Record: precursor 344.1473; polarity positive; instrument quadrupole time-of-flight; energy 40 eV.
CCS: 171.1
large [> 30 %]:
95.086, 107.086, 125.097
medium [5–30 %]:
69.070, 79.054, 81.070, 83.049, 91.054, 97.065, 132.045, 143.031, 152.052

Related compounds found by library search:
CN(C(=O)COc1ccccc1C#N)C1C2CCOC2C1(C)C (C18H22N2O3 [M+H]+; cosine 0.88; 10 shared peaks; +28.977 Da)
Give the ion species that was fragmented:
[M+H]+
What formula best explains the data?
C17H20F3NO3
Elemental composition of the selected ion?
C17H21F3NO3+
Assign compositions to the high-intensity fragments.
125.097 C8H13O+; 107.086 C8H11+; 95.086 C7H11+
2D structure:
CC1(C)C(NC(=O)COc2ccccc2C(F)(F)F)C2CCOC21
Identity:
N-{7,7-dimethyl-2-oxabicyclo[3.2.0]heptan-6-yl}-2-[2-(trifluoromethyl)phenoxy]acetamide
